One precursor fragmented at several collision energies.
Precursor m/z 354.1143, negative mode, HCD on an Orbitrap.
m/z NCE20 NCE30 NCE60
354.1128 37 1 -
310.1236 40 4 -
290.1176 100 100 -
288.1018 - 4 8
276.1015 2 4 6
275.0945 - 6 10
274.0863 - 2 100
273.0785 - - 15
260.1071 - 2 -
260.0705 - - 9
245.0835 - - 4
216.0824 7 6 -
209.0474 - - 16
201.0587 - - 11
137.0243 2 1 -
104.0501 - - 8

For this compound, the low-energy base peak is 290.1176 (C19H16NO2-) and the high-energy base peak is 274.0863 (C18H12NO2-).
By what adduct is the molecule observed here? [M-H]-. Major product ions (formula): 310.1236 C19H17FNO2-, 290.1176 C19H16NO2-, 275.0945 C18H13NO2-, 274.0863 C18H12NO2-, 273.0785 C18H11NO2-, 209.0474 C13H7NO2-. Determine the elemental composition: C20H18FNO4. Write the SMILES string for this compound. COc1cccc(-c2ccc(NC(=O)C3=C(C(=O)O)CCC3)c(F)c2)c1. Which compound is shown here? Vidofludimus.
